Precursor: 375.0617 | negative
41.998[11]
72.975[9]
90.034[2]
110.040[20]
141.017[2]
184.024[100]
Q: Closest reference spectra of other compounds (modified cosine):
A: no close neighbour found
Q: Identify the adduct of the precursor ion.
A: [M-H]-
Q: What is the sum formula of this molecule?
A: C18H14F2N2O3S
Q: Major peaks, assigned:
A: 184.024 C8H7FNOS-, 110.040 C6H5FN-, 72.975 C2HOS-, 41.998 CNO-
Q: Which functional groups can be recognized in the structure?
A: amide, imide, thioether, benzene ring, aryl fluoride
Q: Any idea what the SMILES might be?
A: O=C(CSC1CC(=O)N(c2ccc(F)cc2)C1=O)Nc1cccc(F)c1
Q: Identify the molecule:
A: N-(3-fluorophenyl)-2-[1-(4-fluorophenyl)-2,5-dioxopyrrolidin-3-yl]sulfanylacetamide
Q: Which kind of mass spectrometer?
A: Orbitrap ID-X
Q: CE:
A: stepped or merged NCE 15/20/60
